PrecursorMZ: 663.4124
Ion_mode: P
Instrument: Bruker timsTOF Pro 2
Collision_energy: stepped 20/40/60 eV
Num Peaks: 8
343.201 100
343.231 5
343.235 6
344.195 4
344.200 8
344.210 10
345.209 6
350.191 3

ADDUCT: [2M+Na]+
FORMULA: C18H28N2O3
